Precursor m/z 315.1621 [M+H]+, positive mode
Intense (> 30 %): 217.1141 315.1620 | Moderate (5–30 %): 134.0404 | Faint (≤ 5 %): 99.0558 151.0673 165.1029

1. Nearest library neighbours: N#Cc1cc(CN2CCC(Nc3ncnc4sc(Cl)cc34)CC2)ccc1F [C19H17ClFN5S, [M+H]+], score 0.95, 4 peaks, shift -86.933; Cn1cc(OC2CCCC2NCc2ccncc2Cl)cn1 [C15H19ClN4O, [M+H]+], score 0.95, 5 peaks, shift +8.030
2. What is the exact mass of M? 314.1543
3. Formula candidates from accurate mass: C17H19FN4O (+1.7 ppm), C16H24ClFN2O (-4.1 ppm), C12H22N6O2S (+7.4 ppm), C12H26O9 (-9.1 ppm); 35 CHNOPSFCl formulas within 10 ppm
4. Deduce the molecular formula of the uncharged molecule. C17H19FN4O
5. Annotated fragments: 217.1141 C13H14FN2+; 165.1029 C9H13N2O+; 134.0404 C8H5FN+
6. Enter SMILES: Cn1cc(OC2CCCC2NCc2ccc(C#N)c(F)c2)cn1
7. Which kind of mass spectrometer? Bruker timsTOF Pro 2
8. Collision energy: 20 eV
9. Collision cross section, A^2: 181.1
